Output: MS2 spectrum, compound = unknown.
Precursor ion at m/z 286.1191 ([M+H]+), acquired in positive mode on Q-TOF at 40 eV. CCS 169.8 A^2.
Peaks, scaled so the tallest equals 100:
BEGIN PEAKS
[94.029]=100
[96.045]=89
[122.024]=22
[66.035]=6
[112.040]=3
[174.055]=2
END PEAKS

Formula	C15H15N3O3
Smiles	O=C(c1cccc(=O)[nH]1)N1CCC(Oc2ccncc2)C1
